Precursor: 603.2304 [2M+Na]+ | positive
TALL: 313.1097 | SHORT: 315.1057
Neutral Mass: 290.1201
Formula: C14H18N4OS
Fragments: 313.1097 C14H18N4NaOS+
Instrument: Bruker timsTOF Pro 2
Collision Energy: 40 eV
Ccs: 240.7
